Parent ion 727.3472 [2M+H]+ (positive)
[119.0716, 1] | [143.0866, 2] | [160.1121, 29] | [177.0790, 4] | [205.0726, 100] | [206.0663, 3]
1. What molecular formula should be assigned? C20H21N5O2
2. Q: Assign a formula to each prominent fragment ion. 205.0726 C9H9N4O2+; 177.0790 C8H9N4O+; 160.1121 C11H14N+
3. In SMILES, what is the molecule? Cn1ncc2c(=O)[nH]c(CCC(=O)N3CC4CC4(c4ccccc4)C3)nc21
4. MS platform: Bruker timsTOF Pro 2
5. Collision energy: 60 eV
6. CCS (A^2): 270.2
